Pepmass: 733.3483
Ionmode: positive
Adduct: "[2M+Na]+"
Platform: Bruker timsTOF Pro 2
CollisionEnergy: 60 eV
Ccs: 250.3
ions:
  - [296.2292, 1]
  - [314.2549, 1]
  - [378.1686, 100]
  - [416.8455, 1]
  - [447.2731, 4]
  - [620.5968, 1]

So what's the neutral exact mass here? 355.1784. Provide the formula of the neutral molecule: C21H25NO4.
